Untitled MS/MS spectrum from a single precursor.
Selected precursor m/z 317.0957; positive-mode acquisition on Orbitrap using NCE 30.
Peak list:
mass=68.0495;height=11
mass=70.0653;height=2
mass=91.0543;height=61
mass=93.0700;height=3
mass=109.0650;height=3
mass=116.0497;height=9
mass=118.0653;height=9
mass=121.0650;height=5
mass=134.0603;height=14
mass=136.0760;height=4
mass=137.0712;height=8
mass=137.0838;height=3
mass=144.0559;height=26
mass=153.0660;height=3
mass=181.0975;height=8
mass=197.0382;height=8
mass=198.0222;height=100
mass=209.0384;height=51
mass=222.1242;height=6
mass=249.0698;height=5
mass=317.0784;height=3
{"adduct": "[M+H]+", "formula": "C16H16N2O3S", "smiles": "Cc1cccc(S(=O)(=O)N2CC3C4C=CC(O4)C3C2)c1C#N"}
